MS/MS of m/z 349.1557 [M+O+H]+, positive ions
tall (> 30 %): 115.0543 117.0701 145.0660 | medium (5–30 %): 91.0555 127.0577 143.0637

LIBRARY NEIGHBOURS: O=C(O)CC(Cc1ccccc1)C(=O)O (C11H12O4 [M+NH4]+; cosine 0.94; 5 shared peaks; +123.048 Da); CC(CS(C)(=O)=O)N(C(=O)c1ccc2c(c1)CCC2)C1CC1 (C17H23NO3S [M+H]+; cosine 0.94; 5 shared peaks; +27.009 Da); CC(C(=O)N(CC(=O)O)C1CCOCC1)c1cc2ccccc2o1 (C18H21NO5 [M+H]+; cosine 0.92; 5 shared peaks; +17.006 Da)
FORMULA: C21H20N2O2
RDBE: 13
SMILES: Cc1nc(C)c(C(=O)N(c2ccccc2)C2Cc3ccccc3C2)o1
NAME: N-(2,3-dihydro-1H-inden-2-yl)-2,4-dimethyl-N-phenyl-1,3-oxazole-5-carboxamide
INSTRUMENT: Bruker timsTOF Pro 2
COLLISION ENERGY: 60 eV
CCS: 182.6
